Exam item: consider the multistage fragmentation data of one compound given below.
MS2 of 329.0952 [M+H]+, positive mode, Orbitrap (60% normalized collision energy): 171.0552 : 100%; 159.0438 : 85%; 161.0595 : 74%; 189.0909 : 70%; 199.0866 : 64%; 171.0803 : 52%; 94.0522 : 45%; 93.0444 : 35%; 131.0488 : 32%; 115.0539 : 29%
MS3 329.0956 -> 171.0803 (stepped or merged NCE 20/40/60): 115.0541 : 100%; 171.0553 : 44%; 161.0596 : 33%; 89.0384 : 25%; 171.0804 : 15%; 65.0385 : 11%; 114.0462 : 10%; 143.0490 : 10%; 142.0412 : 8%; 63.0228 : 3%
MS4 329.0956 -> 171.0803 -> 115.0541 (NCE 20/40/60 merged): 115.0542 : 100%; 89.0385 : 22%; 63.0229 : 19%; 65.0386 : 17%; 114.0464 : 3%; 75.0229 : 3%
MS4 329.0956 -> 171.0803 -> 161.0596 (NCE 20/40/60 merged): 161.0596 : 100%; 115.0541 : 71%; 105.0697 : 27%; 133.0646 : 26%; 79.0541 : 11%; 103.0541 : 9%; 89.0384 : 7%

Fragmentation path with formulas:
C17H17N2O3S+ -(C5H6N2O2S)-> C12H11O+ -(C3H4O)-> C9H7+
{"formula": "C17H16N2O3S", "smiles": "CCOc1ccc2cc(S(=O)(=O)Nc3ccncc3)ccc2c1"}
